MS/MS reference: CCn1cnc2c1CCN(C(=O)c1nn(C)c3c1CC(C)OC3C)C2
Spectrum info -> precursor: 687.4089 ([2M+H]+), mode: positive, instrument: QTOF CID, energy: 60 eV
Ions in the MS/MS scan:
mass_to_charge: 193.0981 I: 100; mass_to_charge: 344.2076 I: 96; mass_to_charge: 135.0921 I: 81; mass_to_charge: 123.0933 I: 34; mass_to_charge: 316.1750 I: 5; mass_to_charge: 137.1083 I: 3
